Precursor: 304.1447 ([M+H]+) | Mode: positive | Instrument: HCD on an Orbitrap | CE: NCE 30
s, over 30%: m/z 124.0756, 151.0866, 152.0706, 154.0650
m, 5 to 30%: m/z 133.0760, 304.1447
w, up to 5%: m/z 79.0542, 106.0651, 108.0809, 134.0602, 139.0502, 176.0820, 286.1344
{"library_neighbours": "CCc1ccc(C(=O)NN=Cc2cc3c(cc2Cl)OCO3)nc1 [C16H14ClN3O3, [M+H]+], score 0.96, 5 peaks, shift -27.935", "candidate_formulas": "C19H17N3O (+0.9 ppm), C11H18F5N3O (+1.4 ppm), C9H23F2N5S2 (+3.7 ppm); 14 CHNOPSFCl formulas within 5 ppm", "formula": "C19H17N3O", "precursor_ion": "C19H18N3O+", "fragments": "286.1344 C19H16N3+, 154.0650 C11H8N+, 151.0866 C8H11N2O+, 134.0602 C8H8NO+, 133.0760 C8H9N2+, 106.0651 C7H8N+", "groups": "amide; benzene ring; pyridine", "smiles": "CCc1ccc(C(=O)NN=Cc2cccc3ccccc23)nc1"}
